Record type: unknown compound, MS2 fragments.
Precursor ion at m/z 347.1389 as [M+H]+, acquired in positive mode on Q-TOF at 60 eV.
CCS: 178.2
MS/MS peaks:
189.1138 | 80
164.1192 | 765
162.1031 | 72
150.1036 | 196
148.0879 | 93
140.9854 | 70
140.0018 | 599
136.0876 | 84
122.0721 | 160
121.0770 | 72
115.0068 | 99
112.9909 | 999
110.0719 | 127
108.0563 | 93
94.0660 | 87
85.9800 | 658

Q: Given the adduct [M+H]+, what is the neutral mass? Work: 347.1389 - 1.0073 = 346.1316 Da.
10 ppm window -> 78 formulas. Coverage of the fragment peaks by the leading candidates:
C11H16F2N8O3 +0.8 ppm, 100%
C13H22N4O5S +1.5 ppm, 100%
C16H19ClN6O +2.1 ppm, 100%
Coverage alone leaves C16H19ClN6O and C11H16F2N8O3 tied. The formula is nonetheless C16H19ClN6O (+2.1 ppm, RDBE 10).
Main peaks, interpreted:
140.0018 C5H3ClN3+, loss of C11H17N3O
122.0721 C6H8N3+, loss of C10H12ClN3O
115.0068 C4H4ClN2+, loss of C12H16N4O
112.9909 C4H2ClN2+, loss of C12H18N4O
110.0719 C5H8N3+, loss of C11H12ClN3O
Fragments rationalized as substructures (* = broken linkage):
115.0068 *c1ncncc1Cl
112.9909 *c1ncncc1Cl
Answer: C16H19ClN6O, CC1(c2cc(N3CCN(C(=O)c4ncncc4Cl)CC3)[nH]n2)CC1
